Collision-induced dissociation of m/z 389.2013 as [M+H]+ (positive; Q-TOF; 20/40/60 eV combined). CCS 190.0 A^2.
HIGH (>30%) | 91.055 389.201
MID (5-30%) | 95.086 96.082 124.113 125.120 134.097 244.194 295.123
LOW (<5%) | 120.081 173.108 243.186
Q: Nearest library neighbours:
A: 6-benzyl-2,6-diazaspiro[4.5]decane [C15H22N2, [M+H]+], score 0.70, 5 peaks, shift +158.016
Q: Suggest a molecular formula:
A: C20H28N4O2S
Q: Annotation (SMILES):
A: Cn1cc(S(=O)(=O)N2CCN(Cc3ccccc3)C3(CCCCC3)C2)cn1
